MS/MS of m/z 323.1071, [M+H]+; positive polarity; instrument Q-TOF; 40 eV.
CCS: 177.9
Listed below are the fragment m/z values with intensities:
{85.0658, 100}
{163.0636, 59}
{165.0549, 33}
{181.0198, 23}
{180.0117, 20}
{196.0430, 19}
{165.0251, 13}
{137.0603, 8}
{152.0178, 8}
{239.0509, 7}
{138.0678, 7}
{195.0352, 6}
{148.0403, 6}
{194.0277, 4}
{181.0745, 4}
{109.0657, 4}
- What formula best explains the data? C15H18N2O4S
- Can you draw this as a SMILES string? COc1ccc(-c2nnc(SC3CC(OC)C3)o2)cc1OC
